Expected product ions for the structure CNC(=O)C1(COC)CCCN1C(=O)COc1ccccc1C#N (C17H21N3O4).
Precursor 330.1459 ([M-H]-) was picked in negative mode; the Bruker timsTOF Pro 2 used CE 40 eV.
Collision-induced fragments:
   peak_mz     Height
   132.046        100
   273.124         43
   185.072         11
   118.029          6
   111.067          4
   213.068          3
   272.108          3
   161.045          2
Ion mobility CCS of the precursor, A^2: 178.0
